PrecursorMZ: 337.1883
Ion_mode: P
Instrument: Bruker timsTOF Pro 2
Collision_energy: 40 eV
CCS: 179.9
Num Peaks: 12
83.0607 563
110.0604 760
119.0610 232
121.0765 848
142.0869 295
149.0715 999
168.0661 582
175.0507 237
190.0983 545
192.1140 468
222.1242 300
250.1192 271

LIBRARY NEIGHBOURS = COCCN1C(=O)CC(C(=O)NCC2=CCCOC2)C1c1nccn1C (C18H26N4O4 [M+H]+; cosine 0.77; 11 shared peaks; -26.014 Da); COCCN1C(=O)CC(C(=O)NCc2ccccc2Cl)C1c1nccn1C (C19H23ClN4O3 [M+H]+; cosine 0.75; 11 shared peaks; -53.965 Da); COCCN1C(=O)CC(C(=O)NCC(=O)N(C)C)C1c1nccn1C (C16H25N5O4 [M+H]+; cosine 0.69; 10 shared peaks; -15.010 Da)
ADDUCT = [M+H]+
NEUTRAL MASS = 336.1798
CANDIDATE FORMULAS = C14H29N2O5P (-1.1 ppm), C16H24N4O4 (+3.8 ppm), C16H24F4N2O (-4.3 ppm), C16H27ClF2N2O (+9.0 ppm); 29 CHNOPSFCl formulas within 10 ppm
FORMULA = C16H24N4O4
FRAGMENTS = 168.0661 C8H10NO3+; 149.0715 C8H9N2O+; 121.0765 C7H9N2+; 110.0604 C6H8NO+; 83.0607 C4H7N2+
GROUPS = amide, lactam, alcohol, methoxy, imidazole
SMILES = COCCN1C(=O)CC(C(=O)NC2(CO)CC2)C1c1nccn1C
